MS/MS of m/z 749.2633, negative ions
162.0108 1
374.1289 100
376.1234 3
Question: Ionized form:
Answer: [2M-H]-
Question: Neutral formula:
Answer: C19H22ClN3O3
Question: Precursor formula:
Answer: C38H43Cl2N6O6-
Question: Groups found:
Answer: carboxylic acid, amide, tertiary amine, benzene ring, pyridine, aryl chloride
Question: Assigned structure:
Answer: CN(CC(=O)O)C1CCCN(C(=O)c2ccc(Cl)c3cccnc23)CC1
Question: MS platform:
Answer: Bruker timsTOF Pro 2
Question: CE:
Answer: 20/40/60 eV combined
Question: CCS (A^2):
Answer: 258.0
